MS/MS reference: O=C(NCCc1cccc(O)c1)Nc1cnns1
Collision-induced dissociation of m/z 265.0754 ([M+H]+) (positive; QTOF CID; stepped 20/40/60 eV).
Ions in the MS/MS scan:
- tall (>30%): 102.0125 [C2H4N3S+]
- medium (5-30%): 121.0650 [C8H9O+] / 127.9918 [C3H2N3OS+] / 138.0918 [C8H12NO+] / 265.0755 [C11H13N4O2S+]
- short (<5%): 77.0391 [C6H5+] / 91.0548 [C7H7+] / 103.0552 [C8H7+]
